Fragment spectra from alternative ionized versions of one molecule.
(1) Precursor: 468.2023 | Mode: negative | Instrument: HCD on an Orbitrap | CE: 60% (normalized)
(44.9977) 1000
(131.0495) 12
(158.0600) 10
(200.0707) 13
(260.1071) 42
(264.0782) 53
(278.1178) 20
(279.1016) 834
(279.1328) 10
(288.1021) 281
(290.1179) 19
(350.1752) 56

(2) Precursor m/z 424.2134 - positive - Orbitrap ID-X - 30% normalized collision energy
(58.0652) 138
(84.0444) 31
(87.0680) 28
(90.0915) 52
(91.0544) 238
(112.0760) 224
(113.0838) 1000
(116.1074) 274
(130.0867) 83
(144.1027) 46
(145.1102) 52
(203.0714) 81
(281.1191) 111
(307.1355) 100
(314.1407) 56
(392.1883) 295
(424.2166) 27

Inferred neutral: 423.2041 from 468.2023 as [M+HCOO]-, 423.2061 from 424.2134 as [M+H]+
Formula	C25H29NO5
Fragments	from the [M+H]+ precursor, 392.1883 C24H26NO4+, 116.1074 C6H14NO+, 113.0838 C6H11NO+, 112.0760 C6H10NO+, 91.0544 C7H7+
Smiles	COCCCNC(=O)C(C)Oc1cc(C)cc2oc(=O)c(Cc3ccccc3)c(C)c12
Name	2-[(3-benzyl-4,7-dimethyl-2-oxo-2H-chromen-5-yl)oxy]-N-(3-methoxypropyl)propanamide
